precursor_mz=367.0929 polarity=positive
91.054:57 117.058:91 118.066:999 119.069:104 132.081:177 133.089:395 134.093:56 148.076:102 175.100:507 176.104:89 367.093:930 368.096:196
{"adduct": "[M+H]+", "neutral_mass": "366.0850", "candidate_formulas": "C14H17F3N2O4S (-1.3 ppm), C17H16F2N2O3S (+1.8 ppm), C9H12F6N6O3 (-5.1 ppm); 152 CHNOPSFCl formulas within 10 ppm", "formula": "C17H16F2N2O3S", "smiles": "CC(=O)N1c2ccc(S(=O)(=O)Nc3ccc(F)c(F)c3)cc2CC1C", "instrument": "Bruker timsTOF Pro 2", "collision_energy": "stepped 20/40/60 eV", "ccs": "186.8"}
